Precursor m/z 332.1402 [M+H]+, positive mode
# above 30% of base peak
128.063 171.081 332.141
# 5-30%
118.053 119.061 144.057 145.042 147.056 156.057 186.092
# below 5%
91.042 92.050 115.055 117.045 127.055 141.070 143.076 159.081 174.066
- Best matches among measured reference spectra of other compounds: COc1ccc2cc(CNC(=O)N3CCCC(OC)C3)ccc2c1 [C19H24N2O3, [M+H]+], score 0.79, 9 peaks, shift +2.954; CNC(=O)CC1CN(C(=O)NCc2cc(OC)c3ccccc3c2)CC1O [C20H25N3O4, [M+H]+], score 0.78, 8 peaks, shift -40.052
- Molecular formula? C20H17N3O2
- Product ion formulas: 171.081 C12H11O+; 128.063 C10H8+; 119.061 C7H7N2+
- Which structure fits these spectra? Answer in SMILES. COc1ccc2cc(CNC(=O)c3c[nH]c4ncccc34)ccc2c1
- MS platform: Bruker timsTOF Pro 2
- Collision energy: stepped 20/40/60 eV
- Collision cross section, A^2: 195.0
